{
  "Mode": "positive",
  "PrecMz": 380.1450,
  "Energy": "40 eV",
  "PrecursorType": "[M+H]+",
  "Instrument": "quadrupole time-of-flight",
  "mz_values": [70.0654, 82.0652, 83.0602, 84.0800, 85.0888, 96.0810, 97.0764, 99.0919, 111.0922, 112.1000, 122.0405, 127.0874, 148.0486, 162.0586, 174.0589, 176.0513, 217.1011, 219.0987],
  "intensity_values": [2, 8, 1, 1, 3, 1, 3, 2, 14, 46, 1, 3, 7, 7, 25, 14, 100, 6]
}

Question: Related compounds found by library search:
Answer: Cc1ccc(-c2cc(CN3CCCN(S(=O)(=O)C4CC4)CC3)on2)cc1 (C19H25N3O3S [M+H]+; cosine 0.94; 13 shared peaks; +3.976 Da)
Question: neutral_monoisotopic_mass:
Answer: 379.1366
Question: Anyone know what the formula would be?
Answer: C18H22FN3O3S
Question: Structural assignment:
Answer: O=S(=O)(C1CC1)N1CCCN(Cc2cc(-c3ccc(F)cc3)no2)CC1
Question: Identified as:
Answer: 1-(cyclopropanesulfonyl)-4-{[3-(4-fluorophenyl)-1,2-oxazol-5-yl]methyl}-1,4-diazepane
